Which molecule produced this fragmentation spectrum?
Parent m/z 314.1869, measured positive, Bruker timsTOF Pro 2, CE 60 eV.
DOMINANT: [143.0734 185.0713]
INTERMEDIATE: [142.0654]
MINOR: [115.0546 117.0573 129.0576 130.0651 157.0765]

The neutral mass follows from [M+H]+ as 314.1869 - 1.0073 = 313.1796 Da.
There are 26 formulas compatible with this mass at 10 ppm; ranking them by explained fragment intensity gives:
C18H23N3O2 +1.9 ppm, 100%
C9H25FN7O2P +1.6 ppm, 96%
C11H23N9S -0.3 ppm, 70%
C13H21F2N7 -9.7 ppm, 70%
C16H22F3N3 +9.7 ppm, 70%
The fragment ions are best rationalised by C18H23N3O2 (delta +1.9 ppm, RDBE 9).
Fragment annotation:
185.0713 C11H9N2O+, loss of C7H15NO
143.0734 C10H9N+, loss of C8H15N2O2
142.0654 C10H8N+, loss of C8H16N2O2
129.0576 C9H7N+, loss of C9H17N2O2
Portions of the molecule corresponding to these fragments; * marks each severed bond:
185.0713 *C(=O)NCc1ccc2ncccc2c1
143.0734 *Cc1ccc2ncccc2c1
142.0654 *Cc1ccc2ncccc2c1
129.0576 *c1ccc2ncccc2c1
Taken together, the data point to CCCC1CN(C(=O)NCc2ccc3ncccc3c2)CCO1 (C18H23N3O2).
